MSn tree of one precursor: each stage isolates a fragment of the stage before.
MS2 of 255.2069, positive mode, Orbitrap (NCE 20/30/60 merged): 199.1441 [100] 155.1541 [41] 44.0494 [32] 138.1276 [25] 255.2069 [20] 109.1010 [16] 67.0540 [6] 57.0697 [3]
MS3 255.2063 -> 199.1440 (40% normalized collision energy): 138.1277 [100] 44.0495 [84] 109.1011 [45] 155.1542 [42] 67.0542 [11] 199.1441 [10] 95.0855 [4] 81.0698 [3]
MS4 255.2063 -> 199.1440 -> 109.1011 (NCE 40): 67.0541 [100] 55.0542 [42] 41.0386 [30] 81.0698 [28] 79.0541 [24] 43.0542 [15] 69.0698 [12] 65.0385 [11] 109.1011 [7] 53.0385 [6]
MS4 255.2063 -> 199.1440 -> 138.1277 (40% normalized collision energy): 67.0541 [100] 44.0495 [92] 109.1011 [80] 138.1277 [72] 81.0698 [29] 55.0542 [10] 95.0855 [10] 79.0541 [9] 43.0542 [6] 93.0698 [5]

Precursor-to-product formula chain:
C14H27N2O2+ -(C4H8)-> C10H19N2O2+ -(C2H6N2O2)-> C8H13+
C14H27N2O2+ -(C4H8)-> C10H19N2O2+ -(CH3NO2)-> C9H16N+
Which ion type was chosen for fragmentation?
[M+H]+
Neutral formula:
C14H26N2O2
Structure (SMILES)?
CC(C)(C)OC(=O)NC1CCCC12CCNCC2
